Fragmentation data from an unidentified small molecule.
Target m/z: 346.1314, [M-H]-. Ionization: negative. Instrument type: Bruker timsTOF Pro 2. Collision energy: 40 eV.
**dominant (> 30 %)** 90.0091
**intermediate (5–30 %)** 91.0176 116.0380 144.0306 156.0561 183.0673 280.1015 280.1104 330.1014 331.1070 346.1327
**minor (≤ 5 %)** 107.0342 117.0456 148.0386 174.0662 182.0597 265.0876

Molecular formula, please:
C19H17N5O2
Which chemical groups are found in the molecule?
amide; methoxy; aniline nitrogen; nitrile; benzene ring; pyrazole
SMILES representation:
C(=O)(NCc1cccc(OC)c1)c1ccc(-n2ncc(C#N)c2N)cc1
